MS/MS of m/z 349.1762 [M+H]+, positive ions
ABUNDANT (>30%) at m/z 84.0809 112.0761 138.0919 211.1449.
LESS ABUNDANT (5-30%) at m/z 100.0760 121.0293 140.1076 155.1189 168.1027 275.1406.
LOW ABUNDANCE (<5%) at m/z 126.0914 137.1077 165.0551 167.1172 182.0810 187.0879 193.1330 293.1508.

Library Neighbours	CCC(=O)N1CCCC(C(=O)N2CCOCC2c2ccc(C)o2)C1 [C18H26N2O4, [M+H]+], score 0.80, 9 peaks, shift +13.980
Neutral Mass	348.1685
Formula	C18H24N2O5
Fragments	211.1449 C11H19N2O2+, 168.1027 C9H14NO2+, 155.1189 C8H15N2O+, 140.1076 C8H14NO+, 138.0919 C8H12NO+, 112.0761 C6H10NO+, 100.0760 C5H10NO+, 84.0809 C5H10N+
Smiles	CCC(=O)N1CCCC(C(=O)NCCOc2ccc(C(=O)O)cc2)C1
Instrument	Bruker timsTOF Pro 2
Collision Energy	40 eV
Ccs	177.6
